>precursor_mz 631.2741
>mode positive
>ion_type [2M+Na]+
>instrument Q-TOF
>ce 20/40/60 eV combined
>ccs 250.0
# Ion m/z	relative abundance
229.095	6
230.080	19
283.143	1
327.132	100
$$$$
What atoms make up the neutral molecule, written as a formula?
C16H20N2O4
Label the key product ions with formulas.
327.132 C16H20N2NaO4+, 229.095 C11H14N2NaO2+
Which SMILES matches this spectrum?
O=C(CCCNC(=O)c1ccccc1)NC(C(=O)O)C1CC1
